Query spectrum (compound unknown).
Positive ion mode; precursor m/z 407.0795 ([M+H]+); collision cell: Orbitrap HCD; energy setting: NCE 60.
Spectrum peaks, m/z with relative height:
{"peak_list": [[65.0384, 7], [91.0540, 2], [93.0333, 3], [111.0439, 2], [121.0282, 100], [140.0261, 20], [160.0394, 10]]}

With [M+H]+ as the ion type, we get M = 407.0795 - 1.0073 = 406.0722.
Accurate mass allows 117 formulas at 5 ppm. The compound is C22H15ClN2O4 (+0.5 ppm, 16 rings plus double bonds).
How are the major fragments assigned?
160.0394 C9H6NO2+, loss of C13H10ClNO2
140.0261 C7H7ClN+, loss of C15H9NO4
121.0282 C7H5O2+, loss of C15H11ClN2O2
93.0333 C6H5O+, loss of C16H11ClN2O3
65.0384 C5H5+, loss of C17H11ClN2O4
Identity: CPPHA, C22H15ClN2O4, structure O=C(Nc1ccc(Cl)cc1CN1C(=O)c2ccccc2C1=O)c1ccccc1O.
Predicted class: Anilides
